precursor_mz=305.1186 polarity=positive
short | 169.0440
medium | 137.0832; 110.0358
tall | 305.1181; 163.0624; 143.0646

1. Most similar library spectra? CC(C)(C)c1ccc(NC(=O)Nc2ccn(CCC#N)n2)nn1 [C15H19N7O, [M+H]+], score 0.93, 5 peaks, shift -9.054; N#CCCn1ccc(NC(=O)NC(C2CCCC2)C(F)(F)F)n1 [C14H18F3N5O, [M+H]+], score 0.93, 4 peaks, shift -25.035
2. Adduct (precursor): [M+H]+
3. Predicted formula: C13H16N6OS
4. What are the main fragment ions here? 169.0440 C7H9N2OS+; 163.0624 C7H7N4O+; 143.0646 C6H11N2S+; 137.0832 C6H9N4+; 110.0358 C4H4N3O+
5. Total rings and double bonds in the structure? 9
6. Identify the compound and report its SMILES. CCCc1csc(NC(=O)Nc2ccn(CCC#N)n2)n1
7. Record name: 1-[1-(2-cyanoethyl)-1H-pyrazol-3-yl]-3-(4-propyl-1,3-thiazol-2-yl)urea
8. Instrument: Bruker timsTOF Pro 2
9. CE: 20 eV
10. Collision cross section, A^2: 166.8
